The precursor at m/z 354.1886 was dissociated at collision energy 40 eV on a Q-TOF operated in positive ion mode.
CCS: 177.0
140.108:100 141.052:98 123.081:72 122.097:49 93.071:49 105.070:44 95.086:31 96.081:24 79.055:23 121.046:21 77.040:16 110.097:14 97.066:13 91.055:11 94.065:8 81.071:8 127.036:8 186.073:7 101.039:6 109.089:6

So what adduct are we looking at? [M+H]+. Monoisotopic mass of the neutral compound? 353.1803. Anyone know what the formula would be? C19H25F2NO3. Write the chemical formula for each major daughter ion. 141.052 C8H7F2+, 140.108 C8H14NO+, 95.086 C7H11+. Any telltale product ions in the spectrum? 91.055 = benzyl/tropylium. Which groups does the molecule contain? amide; benzene ring; aryl fluoride. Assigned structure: CCOC1CC(NC(=O)CCc2cc(F)ccc2F)C12CCOCC2. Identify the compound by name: 3-(2,5-difluorophenyl)-N-[(1R,3R)-3-ethoxy-7-oxaspiro[3.5]nonan-1-yl]propanamide.
